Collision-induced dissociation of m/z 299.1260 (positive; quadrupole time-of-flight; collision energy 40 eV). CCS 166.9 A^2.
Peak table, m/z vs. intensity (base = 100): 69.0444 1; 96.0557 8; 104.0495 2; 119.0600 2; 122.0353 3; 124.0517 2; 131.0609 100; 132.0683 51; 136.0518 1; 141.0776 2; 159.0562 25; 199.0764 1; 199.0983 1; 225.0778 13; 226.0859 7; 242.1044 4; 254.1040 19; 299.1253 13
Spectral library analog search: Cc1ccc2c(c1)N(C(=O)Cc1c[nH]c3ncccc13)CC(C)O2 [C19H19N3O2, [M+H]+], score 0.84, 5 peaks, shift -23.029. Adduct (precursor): [M+H]+. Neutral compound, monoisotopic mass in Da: 298.1178. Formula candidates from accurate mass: C13H27ClOS2 (-1.5 ppm), C14H14N6O2 (+3.0 ppm), C16H20F2OS (-5.3 ppm), C12H24FO3PS (+6.5 ppm); 40 CHNOPSFCl formulas within 10 ppm. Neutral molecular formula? C14H14N6O2. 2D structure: NC(=O)Cn1cc(NC(=O)Cc2c[nH]c3cnccc23)cn1.
